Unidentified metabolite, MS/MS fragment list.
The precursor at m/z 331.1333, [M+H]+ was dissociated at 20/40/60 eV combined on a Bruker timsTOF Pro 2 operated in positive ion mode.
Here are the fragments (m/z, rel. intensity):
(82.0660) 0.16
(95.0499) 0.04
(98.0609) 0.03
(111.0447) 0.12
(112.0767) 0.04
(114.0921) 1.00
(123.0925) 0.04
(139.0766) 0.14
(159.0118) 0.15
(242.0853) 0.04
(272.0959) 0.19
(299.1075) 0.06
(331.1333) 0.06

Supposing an [M+H]+ ion, M works out to 331.1333 - 1.0073 = 330.1260 Da.
63 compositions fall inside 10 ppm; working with C14H22N2O5S (+3.3 ppm; RDBE 5).
With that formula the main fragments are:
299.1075 C13H19N2O4S+, loss of methanol (CH4O)
272.0959 C12H18NO4S+, loss of C2H5NO
159.0118 C6H7O3S+, loss of C8H16N2O2
139.0766 C8H11O2+, loss of C6H12N2O3S
114.0921 C6H12NO+, loss of C8H11NO4S
111.0447 C6H7O2+, loss of C8H16N2O3S
82.0660 C5H8N+, loss of C9H15NO5S
Structural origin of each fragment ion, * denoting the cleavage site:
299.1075 *CC1(C(=O)NC)CCCN1S(=O)(=O)c1cc(C)oc1C
272.0959 *C1(COC)CCCN1S(=O)(=O)c1cc(C)oc1C
159.0118 *S(=O)(=O)c1cc(C)oc1C
114.0921 *N1CCCC1(*)COC
Answer: C14H22N2O5S, CNC(=O)C1(COC)CCCN1S(=O)(=O)c1cc(C)oc1C
